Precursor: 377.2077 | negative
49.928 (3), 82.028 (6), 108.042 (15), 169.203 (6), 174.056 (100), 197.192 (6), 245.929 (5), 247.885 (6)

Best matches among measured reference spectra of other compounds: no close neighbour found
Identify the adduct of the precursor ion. [M+HCOO]-
Mass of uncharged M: 332.2100
So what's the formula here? C19H28N2O3
Main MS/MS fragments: 174.056 C10H8NO2-
Any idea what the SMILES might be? CC1(C)CC(O)CCN(C(=O)NCc2cccc3c2CCOC3)C1
Which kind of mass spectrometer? Bruker timsTOF Pro 2
Energy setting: 40 eV
CCS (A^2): 190.7
